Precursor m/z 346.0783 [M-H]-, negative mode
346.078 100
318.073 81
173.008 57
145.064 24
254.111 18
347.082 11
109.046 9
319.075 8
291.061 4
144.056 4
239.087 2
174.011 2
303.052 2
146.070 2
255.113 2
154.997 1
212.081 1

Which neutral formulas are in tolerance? C16H20Cl2FNO2 (+0.2 ppm), C15H14FN5O2S (+1.0 ppm), C11H22FNO6S2 (-4.8 ppm), C9H19ClFN5O4S (+7.3 ppm); 82 CHNOPSFCl formulas within 10 ppm
What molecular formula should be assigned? C15H14FN5O2S
Major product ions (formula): 173.008 C7H6FO2S-, 144.056 C8H6N3-, 109.046 C7H6F-
Output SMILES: Cc1ccc(-n2cnnn2)cc1NS(=O)(=O)c1cccc(F)c1C
What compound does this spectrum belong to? 3-fluoro-2-methyl-N-[2-methyl-5-(1H-1,2,3,4-tetrazol-1-yl)phenyl]benzene-1-sulfonamide
MS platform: Bruker timsTOF Pro 2
Collision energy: 20 eV
Collision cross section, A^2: 173.2
